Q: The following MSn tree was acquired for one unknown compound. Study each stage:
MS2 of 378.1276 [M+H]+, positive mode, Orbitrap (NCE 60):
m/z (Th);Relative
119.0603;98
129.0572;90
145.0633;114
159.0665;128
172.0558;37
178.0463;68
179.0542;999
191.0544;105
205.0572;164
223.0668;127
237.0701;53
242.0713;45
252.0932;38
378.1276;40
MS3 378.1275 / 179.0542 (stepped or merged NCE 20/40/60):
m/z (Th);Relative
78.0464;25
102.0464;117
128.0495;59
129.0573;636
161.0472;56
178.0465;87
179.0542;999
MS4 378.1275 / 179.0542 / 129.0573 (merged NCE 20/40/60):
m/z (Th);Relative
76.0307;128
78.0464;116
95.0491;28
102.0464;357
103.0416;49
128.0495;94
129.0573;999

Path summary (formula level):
C19H14F2N7+, minus C9H7N6 gives C10H7F2N+, minus CF2 gives C9H7N+
Molecular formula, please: C19H13F2N7. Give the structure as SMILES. n1nc2ccc(-c3cnn(C)c3)nn2c1C(F)(F)c1ccc2ncccc2c1.
